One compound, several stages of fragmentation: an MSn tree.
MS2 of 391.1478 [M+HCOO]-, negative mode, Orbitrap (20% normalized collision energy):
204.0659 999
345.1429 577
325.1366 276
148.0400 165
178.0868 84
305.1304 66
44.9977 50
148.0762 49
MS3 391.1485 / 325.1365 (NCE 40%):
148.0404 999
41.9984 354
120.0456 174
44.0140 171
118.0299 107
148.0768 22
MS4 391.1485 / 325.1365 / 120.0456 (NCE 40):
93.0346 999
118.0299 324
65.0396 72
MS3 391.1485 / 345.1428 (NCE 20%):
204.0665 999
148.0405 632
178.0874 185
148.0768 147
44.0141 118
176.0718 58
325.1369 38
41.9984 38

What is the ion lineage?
C17H22F3N2O5-, minus CH3FO2 gives C16H19F2N2O3-, minus C9H13F2NO2 gives C7H6NO-
C17H22F3N2O5-, minus CH2O2 gives C16H20F3N2O3-
Question: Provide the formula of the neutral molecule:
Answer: C16H21F3N2O3
Question: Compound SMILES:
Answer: CC(C)C(NC(=O)NC1c2ccccc2OCC1CO)C(F)(F)F
